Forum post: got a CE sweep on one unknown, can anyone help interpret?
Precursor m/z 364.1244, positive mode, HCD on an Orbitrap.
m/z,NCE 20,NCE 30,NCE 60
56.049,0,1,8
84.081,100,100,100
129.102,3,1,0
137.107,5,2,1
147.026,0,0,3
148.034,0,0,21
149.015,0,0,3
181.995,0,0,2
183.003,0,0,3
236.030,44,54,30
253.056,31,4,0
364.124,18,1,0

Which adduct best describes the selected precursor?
[M+H]+
Major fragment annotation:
253.056 C12H14ClN2S+; 236.030 C12H11ClNS+; 84.081 C5H10N+
Provide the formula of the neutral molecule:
C18H22ClN3OS
Molecular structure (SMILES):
Cc1sc(C(C)NC(=O)C2CCCCN2)nc1-c1ccc(Cl)cc1
